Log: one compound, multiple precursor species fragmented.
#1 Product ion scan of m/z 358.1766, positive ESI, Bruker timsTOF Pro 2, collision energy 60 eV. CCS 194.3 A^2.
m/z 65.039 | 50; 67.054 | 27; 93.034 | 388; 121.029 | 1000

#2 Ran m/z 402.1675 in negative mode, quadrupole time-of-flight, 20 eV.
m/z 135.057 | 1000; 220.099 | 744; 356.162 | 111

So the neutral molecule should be 357.1693 from 358.1766 as [M+H]+, 357.1693 from 402.1675 as [M+HCOO]-.
Elemental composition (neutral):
C19H23N3O4
Peak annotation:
from the [M+HCOO]- precursor, 356.162 C19H22N3O4-; 220.099 C12H14NO3-; 135.057 C7H7N2O-
Name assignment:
N-[(1S,2R,3R)-3-hydroxy-2-(1H-pyrazol-1-yl)cyclobutyl]-4-(oxan-4-yloxy)benzamide
What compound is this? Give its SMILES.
C1(Oc2ccc(C(=O)NC3CC(O)C3n3cccn3)cc2)CCOCC1
